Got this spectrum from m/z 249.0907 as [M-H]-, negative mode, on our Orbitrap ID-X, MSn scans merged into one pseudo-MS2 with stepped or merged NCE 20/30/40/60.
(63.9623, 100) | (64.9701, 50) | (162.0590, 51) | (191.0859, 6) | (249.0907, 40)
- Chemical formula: C9H18N2O4S
- What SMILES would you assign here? C(=O)(O)CN(C)S(=O)(=O)N1CCCCC1C
